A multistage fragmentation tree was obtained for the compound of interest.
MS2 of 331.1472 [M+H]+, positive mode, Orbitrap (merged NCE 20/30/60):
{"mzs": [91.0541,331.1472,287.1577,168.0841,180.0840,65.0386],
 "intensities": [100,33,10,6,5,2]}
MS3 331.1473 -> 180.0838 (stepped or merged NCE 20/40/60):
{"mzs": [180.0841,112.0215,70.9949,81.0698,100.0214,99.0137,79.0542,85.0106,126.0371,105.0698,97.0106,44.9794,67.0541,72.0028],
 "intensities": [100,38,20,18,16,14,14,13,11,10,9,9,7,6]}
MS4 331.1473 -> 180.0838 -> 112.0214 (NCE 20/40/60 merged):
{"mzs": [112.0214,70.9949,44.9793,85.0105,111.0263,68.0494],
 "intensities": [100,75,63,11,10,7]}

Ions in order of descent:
C18H23N2O2S+ -(C8H9NO2)-> C10H14NS+ -(C5H8)-> C5H6NS+
formula	C18H22N2O2S
smiles	O=C(NCc1nc(C2CCCCC2)cs1)OCc1ccccc1
